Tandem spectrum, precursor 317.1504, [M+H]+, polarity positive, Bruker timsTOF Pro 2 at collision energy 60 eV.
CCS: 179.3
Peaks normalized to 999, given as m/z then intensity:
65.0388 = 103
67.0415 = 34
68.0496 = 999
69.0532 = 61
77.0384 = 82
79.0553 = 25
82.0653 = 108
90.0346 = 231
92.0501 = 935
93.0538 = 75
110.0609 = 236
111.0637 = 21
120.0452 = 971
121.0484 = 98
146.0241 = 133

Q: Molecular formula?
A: C17H20N2O4
Q: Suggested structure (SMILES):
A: CCOC(=O)c1ccccc1NC(=O)CCc1c(C)noc1C
Q: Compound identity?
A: ethyl 2-[3-(3,5-dimethyl-1,2-oxazol-4-yl)propanamido]benzoate
